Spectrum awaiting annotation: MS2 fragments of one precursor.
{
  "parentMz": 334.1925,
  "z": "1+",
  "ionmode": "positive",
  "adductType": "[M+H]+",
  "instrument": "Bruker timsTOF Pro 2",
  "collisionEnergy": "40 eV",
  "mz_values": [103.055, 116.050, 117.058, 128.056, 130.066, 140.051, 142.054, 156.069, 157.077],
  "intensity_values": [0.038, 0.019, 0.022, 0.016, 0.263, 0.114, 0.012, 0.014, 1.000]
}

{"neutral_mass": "333.1841", "precursor_ion": "C21H24N3O+", "fragments": "157.077 C10H9N2+, 140.051 C10H6N+, 130.066 C9H8N+, 103.055 C8H7+", "formula": "C21H23N3O", "rdbe": "12", "groups": "secondary amine, benzene ring, pyrazole", "smiles": "c1ccc(-c2n[nH]cc2CNCC2CCOC2c2ccccc2)cc1"}
